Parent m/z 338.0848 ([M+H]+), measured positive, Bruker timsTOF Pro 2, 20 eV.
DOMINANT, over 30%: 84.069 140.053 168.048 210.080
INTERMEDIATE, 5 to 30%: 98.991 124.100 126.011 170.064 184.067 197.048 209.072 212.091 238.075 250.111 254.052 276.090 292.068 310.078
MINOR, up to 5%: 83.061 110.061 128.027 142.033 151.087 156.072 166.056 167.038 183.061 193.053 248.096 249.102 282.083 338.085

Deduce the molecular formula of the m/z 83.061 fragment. C4H7N2+. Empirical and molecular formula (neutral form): C14H16ClN5OS. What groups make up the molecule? amide, tertiary amine, pyridine, piperazine, aryl chloride. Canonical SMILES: Cc1nnsc1C(=O)N1CCN(Cc2ccc(Cl)cn2)CC1.
